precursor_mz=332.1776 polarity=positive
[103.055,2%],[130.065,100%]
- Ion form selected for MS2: [M+H]+
- Possible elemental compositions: C18H22FN3O2 (+2.2 ppm), C12H24F3N3O4 (-4.7 ppm), C13H28F2NO4P (-6.3 ppm); 36 CHNOPSFCl formulas within 10 ppm
- Molecular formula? C18H22FN3O2
- Which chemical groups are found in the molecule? amide, tertiary amine, benzene ring, indole, morpholine, pyrrolidine
- Give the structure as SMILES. O=C(C1CC(F)CN1Cc1cccc2[nH]ccc12)N1CCOCC1
- Instrument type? Bruker timsTOF Pro 2
- Energy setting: 40 eV
- CCS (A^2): 173.3
